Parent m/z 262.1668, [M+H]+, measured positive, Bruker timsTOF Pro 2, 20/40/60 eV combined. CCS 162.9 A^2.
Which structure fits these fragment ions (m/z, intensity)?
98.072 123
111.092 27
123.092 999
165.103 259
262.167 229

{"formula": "C13H19N5O", "smiles": "Cc1cc(NC(=O)CCc2c(C)nn(C)c2C)[nH]n1"}
